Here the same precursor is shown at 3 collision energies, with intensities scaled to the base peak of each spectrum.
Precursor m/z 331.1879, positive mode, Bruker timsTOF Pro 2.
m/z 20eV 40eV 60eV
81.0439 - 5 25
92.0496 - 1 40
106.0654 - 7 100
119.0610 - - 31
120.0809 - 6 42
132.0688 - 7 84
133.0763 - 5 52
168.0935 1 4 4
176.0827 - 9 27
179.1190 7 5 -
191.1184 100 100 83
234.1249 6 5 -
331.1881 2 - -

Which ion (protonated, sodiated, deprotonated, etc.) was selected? [M+H]+
Peak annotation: 191.1184 C11H15N2O+, 176.0827 C9H10N3O+, 133.0763 C8H9N2+, 132.0688 C8H8N2+, 119.0610 C7H7N2+, 92.0496 C6H6N+, 81.0439 C4H5N2+
Chemical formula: C16H22N6O2
What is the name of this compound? 1-{[6-(2-methylmorpholin-4-yl)pyridin-3-yl]methyl}-3-[(1H-pyrazol-3-yl)methyl]urea
Give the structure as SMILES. CC1CN(c2ccc(CNC(=O)NCc3cc[nH]n3)cn2)CCO1
